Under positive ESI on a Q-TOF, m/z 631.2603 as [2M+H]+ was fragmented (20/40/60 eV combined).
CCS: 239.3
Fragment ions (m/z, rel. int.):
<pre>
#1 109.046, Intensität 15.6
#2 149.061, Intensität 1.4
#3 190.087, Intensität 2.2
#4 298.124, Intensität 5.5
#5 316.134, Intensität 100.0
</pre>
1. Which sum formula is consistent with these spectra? C18H18FNO3
2. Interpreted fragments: 316.134 C18H19FNO3+; 298.124 C18H17FNO2+
3. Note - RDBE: 10
4. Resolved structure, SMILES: CN(Cc1ccccc1F)C(=O)CCc1ccc(C(=O)O)cc1
